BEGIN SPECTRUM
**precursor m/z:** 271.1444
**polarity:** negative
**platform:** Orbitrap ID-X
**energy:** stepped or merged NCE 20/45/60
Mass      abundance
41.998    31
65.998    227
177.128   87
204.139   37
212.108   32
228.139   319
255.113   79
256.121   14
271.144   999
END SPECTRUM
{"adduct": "[M-H]-", "formula": "C16H20N2O2", "neutral_losses": "CHNO (isocyanic acid) to 228.139", "smiles": "CC(C)c1cc(C=C(C#N)C(N)=O)cc(C(C)C)c1O"}
